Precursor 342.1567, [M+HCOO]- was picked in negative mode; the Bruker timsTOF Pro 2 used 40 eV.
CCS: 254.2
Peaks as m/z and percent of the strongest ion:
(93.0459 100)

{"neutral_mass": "297.1590", "candidate_formulas": "C16H19N5O (-1.6 ppm), C15H23NO5 (+2.9 ppm), C13H20FN5O2 (-5.4 ppm), C10H24ClN5O3 (+5.8 ppm), C16H24FNOS (+7.5 ppm); 18 CHNOPSFCl formulas within 10 ppm", "formula": "C16H19N5O", "smiles": "O=C(Nc1cccnc1)NC1CCN(c2ccccn2)CC1"}
